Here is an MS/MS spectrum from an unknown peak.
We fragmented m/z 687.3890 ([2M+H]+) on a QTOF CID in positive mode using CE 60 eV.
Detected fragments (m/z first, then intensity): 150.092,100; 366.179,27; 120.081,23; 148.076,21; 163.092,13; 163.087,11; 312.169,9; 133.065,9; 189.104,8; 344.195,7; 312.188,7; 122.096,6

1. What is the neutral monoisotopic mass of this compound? 343.1896
2. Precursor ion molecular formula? C38H51N6O6+
3. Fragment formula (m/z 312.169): C18H22N3O2+
4. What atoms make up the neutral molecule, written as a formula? C19H25N3O3
5. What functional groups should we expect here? methoxy, urea, pyridine, pyrrolidine, furan
6. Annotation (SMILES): CCC(NC(=O)N1CCCC1c1ccc(COC)o1)c1ccncc1
7. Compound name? 2-[5-(methoxymethyl)furan-2-yl]-N-[1-(pyridin-4-yl)propyl]pyrrolidine-1-carboxamide
